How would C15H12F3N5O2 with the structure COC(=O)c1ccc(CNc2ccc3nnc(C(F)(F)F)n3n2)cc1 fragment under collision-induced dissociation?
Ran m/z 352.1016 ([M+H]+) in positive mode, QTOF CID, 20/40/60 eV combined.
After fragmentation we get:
> 30 %: [121.065 [C8H9O+]	352.102 [C15H13F3N5O2+]]
5–30 %: [77.039 [C6H5+]	90.046	91.054 [C7H7+]	118.042	149.060 [C9H9O2+]	164.071 [C9H10NO2+]	320.075 [C14H9F3N5O+]]
≤ 5 %: [89.039 [C7H5+]	104.050 [C7H6N+]	141.026	169.033	292.080 [C13H9F3N5+]	323.076	332.095 [C15H12F2N5O2+]]
